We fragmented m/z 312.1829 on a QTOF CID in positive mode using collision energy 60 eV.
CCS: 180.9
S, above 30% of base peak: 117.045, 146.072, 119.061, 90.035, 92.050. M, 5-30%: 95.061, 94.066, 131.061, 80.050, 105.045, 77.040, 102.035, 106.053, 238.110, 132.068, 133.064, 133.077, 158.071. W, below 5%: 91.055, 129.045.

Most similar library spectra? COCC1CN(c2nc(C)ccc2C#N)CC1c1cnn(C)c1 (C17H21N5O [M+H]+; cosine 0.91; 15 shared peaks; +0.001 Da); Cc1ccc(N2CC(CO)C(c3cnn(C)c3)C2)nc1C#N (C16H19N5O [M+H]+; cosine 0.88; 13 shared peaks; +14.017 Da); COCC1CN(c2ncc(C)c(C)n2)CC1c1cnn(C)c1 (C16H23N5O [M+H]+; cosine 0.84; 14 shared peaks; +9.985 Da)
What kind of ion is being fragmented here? [M+H]+
Which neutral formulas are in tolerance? C9H23ClFN9 (+2.3 ppm), C17H21N5O (+3.3 ppm), C13H29NO5S (-3.3 ppm), C17H29NS2 (+4.8 ppm), C16H25NO5 (+7.6 ppm); 19 CHNOPSFCl formulas within 10 ppm
Which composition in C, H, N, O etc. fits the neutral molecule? C17H21N5O
Tentative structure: COCC1CN(c2nccc(C)c2C#N)CC1c1cnn(C)c1
Which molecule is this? 2-[(3S,4R)-3-(methoxymethyl)-4-(1-methyl-1H-pyrazol-4-yl)pyrrolidin-1-yl]-4-methylpyridine-3-carbonitrile
